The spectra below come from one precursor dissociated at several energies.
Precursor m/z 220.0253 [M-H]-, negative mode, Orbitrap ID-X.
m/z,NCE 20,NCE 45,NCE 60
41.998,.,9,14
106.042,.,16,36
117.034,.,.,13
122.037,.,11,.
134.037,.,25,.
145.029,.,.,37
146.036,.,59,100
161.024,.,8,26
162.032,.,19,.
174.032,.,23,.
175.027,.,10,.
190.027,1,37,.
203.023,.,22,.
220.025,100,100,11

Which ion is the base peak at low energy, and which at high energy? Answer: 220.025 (C10H6NO5-) and 146.036 (C9H6O2-), respectively.
{"fragments": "203.023 C10H5NO4-, 190.027 C10H6O4-, 174.032 C10H6O3-, 162.032 C9H6O3-, 161.024 C9H5O3-, 146.036 C9H6O2-, 145.029 C9H5O2-, 134.037 C8H6O2-", "formula": "C10H7NO5", "name": "7-Hydroxy-4-methyl-8-nitrocoumarin", "smiles": "Cc1cc(=O)oc2c([N+](=O)[O-])c(O)ccc12"}
